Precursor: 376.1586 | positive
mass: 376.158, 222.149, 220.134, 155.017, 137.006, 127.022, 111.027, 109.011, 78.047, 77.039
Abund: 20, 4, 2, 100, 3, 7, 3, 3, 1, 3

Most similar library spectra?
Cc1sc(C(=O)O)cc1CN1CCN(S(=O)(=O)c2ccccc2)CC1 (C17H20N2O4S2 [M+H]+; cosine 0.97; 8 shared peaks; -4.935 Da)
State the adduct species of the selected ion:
[M+H]+
Which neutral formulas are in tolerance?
C20H25NO4S (+2.4 ppm), C15H32Cl2NO3P (+4.4 ppm), C14H30ClNO6S (+8.2 ppm); 83 CHNOPSFCl formulas within 10 ppm
State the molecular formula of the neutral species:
C20H25NO4S
So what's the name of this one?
4-{[2,2-dimethyl-6-(phenoxymethyl)morpholin-4-yl]methyl}-5-methylthiophene-2-carboxylic acid
Output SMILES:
c1ccc(OCC2CN(Cc3cc(C(=O)O)sc3C)CC(C)(C)O2)cc1
Instrument:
Bruker timsTOF Pro 2
Which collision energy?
stepped 20/40/60 eV
CCS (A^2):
195.7
